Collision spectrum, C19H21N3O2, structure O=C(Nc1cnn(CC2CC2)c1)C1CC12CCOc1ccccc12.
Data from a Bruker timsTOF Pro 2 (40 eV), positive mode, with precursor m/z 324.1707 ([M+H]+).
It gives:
30-100%: 131.0860, 141.0704, 145.0653, 159.0809, 169.0655, 187.0759. 5-30%: 107.0497, 129.0694, 131.0497, 144.0576, 171.0810, 199.0750.
Collision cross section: 189.6
